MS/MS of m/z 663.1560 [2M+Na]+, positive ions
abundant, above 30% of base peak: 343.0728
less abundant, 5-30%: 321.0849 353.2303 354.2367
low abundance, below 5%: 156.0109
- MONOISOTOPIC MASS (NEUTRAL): 320.0831
- Formula: C15H16N2O4S
- Number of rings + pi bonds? 9
- Predicted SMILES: COc1cc(C)ccc1C(=O)NC(C)c1ncc(C(=O)O)s1
- What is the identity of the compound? 2-{1-[(2-methoxy-4-methylphenyl)formamido]ethyl}-1,3-thiazole-5-carboxylic acid
- Which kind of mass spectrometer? Bruker timsTOF Pro 2
- Collision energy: 20 eV
- Collision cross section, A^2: 249.2
